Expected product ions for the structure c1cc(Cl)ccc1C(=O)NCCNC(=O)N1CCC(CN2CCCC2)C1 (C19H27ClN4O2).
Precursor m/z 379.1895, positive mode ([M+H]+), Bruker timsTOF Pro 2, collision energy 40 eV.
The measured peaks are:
pic 84.081 / 82, pic 86.097 / 4, pic 138.995 / 27, pic 155.155 / 100, pic 181.135 / 34, pic 224.175 / 2
